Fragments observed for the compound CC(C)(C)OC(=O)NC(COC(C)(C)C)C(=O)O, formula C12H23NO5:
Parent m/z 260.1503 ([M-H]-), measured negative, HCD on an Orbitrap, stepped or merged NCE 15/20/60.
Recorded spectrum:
ProductMz	Height %	assignment
186.077	100	C8H12NO4-
57.034	32	C3H5O-
73.065	26	C4H9O-
